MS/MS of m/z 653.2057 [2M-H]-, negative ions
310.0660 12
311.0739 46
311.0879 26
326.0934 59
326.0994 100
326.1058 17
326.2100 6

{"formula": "C14H18FN3O3S", "instrument": "Bruker timsTOF Pro 2", "collision_energy": "60 eV", "ccs": "233.1"}
